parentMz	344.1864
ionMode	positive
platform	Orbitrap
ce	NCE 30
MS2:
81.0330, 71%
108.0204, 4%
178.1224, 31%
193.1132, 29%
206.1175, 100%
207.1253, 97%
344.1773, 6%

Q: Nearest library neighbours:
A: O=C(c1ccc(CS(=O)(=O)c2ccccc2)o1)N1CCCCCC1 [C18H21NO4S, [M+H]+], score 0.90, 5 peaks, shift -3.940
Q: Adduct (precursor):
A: [M+H]+
Q: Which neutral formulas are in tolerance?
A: C11H27FN5O4P (+1.9 ppm), C20H25NO4 (+2.2 ppm), C18H27F2NOS (+2.9 ppm), C11H30N5O3PS (-4.6 ppm); 19 CHNOPSFCl formulas within 5 ppm
Q: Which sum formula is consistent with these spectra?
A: C20H25NO4
Q: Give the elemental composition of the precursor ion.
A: C20H26NO4+
Q: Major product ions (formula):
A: 207.1253 C12H17NO2+; 206.1175 C12H16NO2+; 81.0330 C5H5O+
Q: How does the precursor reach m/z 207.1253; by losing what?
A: C8H9O2
Q: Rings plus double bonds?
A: 9
Q: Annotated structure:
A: CCOc1ccc(OCc2ccc(C(=O)N3CCC(C)CC3)o2)cc1
